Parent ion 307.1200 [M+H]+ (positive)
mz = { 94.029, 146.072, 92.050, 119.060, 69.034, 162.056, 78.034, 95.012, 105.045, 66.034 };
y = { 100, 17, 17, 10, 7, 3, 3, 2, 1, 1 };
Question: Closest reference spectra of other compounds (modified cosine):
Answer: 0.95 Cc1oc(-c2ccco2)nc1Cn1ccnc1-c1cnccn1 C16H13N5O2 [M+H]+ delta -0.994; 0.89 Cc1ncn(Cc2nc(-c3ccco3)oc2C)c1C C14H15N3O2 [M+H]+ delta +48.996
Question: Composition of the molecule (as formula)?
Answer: C17H14N4O2
Question: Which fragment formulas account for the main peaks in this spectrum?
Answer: 146.072 C8H8N3+, 94.029 C5H4NO+, 92.050 C6H6N+
Question: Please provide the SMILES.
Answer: Cc1oc(-c2ccco2)nc1Cn1ccnc1-c1ccccn1
Question: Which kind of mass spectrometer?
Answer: Bruker timsTOF Pro 2
Question: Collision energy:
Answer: 60 eV
Question: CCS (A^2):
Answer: 169.8
